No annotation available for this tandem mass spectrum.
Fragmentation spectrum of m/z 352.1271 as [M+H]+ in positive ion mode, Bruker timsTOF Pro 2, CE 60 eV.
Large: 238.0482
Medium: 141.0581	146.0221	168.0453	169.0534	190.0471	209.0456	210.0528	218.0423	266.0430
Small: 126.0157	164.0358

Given [M+H]+, one obtains M = 352.1271 - 1.0073 = 351.1198 Da.
formula_candidates=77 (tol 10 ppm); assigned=C17H16F3N3O2; error=+1.0 ppm; rdbe=10
Key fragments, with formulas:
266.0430 C13H7F3NO2+, loss of C4H10N2
238.0482 C12H7F3NO+, loss of C5H10N2O
210.0528 C11H7F3N+, loss of C6H10N2O2
209.0456 C11H6F3N+, loss of C6H11N2O2
164.0358 C11H4N2+, loss of C6H13F3NO2
146.0221 C6H3F3N+, loss of C11H14N2O2
Each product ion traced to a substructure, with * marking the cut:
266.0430 *C(=O)c1ccc(Oc2ccc(C(F)(F)F)cn2)cc1
238.0482 *c1ccc(Oc2ccc(C(F)(F)F)cn2)cc1
146.0221 *c1ccc(C(F)(F)F)cn1
Answer: 1-(4-{[5-(trifluoromethyl)pyridin-2-yl]oxy}benzoyl)pyrrolidin-3-amine; C17H16F3N3O2; NC1CCN(C(=O)c2ccc(Oc3ccc(C(F)(F)F)cn3)cc2)C1
